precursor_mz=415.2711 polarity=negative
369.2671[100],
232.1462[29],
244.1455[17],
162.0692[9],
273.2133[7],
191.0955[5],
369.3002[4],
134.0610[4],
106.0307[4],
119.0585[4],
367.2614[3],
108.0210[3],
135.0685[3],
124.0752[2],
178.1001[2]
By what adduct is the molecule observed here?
[M+HCOO]-
Formulas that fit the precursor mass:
C22H34N4O (-1.0 ppm), C12H35FN10S (-5.9 ppm), C21H39ClN2O (-5.9 ppm); 18 CHNOPSFCl formulas within 10 ppm
Predicted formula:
C22H34N4O
Give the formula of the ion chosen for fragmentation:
C23H35N4O3-
Structure, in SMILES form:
O=C(Nc1c[nH]nc1C1CCCN(CC23CCC(CC2)C3)C1)C1CCCC1
MS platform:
Bruker timsTOF Pro 2
Which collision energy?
60 eV
Collision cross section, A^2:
209.7
